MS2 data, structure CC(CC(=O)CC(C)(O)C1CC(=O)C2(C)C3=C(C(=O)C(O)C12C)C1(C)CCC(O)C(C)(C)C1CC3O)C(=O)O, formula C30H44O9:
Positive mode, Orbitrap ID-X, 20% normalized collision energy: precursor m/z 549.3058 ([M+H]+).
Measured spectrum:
231.1385; 7 / 241.1585; 4 / 243.1382; 5 / 259.1338; 4 / 289.1791; 5 / 363.2320; 6 / 381.2418; 7 / 401.2317; 4 / 413.2482; 10 / 415.2659; 4 / 419.2429; 59 / 423.2314; 6 / 431.2578; 10 / 441.2429; 26 / 449.2689; 26 / 459.2525; 54 / 467.2794; 28 / 477.2635; 60 / 495.2742; 49 / 513.2846; 100
